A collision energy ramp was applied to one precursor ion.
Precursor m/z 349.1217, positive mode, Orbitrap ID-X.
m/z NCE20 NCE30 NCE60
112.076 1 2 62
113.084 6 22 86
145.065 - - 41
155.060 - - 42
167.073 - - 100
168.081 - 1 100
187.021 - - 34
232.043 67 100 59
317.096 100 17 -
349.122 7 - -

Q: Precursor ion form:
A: [M+H]+
Q: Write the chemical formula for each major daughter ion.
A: 317.096 C16H17N2O3S+; 232.043 C12H10NO2S+; 168.081 C12H10N+; 113.084 C6H11NO+; 112.076 C6H10NO+
Q: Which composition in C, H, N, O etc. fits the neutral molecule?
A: C17H20N2O4S
Q: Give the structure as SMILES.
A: COCCCNC(=O)C(C)N1c2cccc3cccc(c23)S1(=O)=O
